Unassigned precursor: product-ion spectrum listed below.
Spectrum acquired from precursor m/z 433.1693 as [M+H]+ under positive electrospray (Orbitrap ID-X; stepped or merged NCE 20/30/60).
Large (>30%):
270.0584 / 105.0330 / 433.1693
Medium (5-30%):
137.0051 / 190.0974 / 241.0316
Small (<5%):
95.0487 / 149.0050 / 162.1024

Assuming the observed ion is [M+H]+, M is 433.1693 - 1.0073 = 432.1620 Da.
formula_candidates=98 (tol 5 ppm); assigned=C24H24N4O2S; error=+0.1 ppm; rdbe=15
Fragment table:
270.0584 C15H12NO2S+, loss of C9H13N3
241.0316 C14H9O2S+, loss of C10H16N4
190.0974 C10H12N3O+, loss of C14H13NOS
137.0051 C7H5OS+, loss of C17H20N4O
105.0330 C7H5O+, loss of C17H20N4OS; benzoyl
Everything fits 1-{5-BENZOYL-4H,5H,6H,7H-THIENO[3,2-C]PYRIDINE-2-CARBONYL}-4-(PYRIDIN-2-YL)PIPERAZINE, C24H24N4O2S, SMILES O=C(c1ccccc1)N1CCc2sc(C(=O)N3CCN(c4ccccn4)CC3)cc2C1.
